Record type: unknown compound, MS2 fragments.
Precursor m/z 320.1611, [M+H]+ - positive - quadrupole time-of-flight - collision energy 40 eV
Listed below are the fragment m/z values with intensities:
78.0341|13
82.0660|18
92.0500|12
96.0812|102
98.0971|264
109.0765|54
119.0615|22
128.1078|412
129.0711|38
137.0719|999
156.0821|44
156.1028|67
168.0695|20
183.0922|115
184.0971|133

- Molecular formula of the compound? C16H21N3O4
- Structure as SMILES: COC1CCCCN(CC(=O)N2CCOc3ncccc32)C1=O
